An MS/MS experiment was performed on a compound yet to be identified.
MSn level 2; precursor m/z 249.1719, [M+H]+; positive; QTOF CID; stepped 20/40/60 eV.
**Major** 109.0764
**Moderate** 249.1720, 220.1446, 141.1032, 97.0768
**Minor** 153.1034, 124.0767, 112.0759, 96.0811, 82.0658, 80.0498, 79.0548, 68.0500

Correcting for [M+H]+, the parent compound comes out at 249.1719 - 1.0073 = 248.1646 Da.
Against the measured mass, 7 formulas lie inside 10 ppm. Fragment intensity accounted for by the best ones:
C10H21FN4O2 -0.9 ppm, 27%
C11H25N2O2P -3.0 ppm, 27%
C13H20N4O +3.7 ppm, 100%
C12H25ClN2O -3.7 ppm, 8%
C10H24N4OS -9.9 ppm, 19%
Preferred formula C13H20N4O -- +3.7 ppm, RDBE 6, strongest fragment support.
Main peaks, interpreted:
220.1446 C12H18N3O+, loss of CH3N
153.1034 C8H13N2O+, loss of C5H8N2
141.1032 C7H13N2O+, loss of C6H8N2
124.0767 C7H10NO+, loss of C6H11N3
112.0759 C6H10NO+, loss of C7H11N3
109.0764 C6H9N2+, loss of C7H12N2O
97.0768 C5H9N2+, loss of C8H12N2O
Substructures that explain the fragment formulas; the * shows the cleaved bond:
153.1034 *CNC(=O)C1C2CCNCC21
141.1032 *NC(=O)C1C2CCNCC21
124.0767 *C(=O)C1C2CCNCC21
109.0764 *Cc1c(C)n[nH]c1C
Output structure Cc1[nH]nc(C)c1CNC(=O)C1C2CCNCC21, formula C13H20N4O.
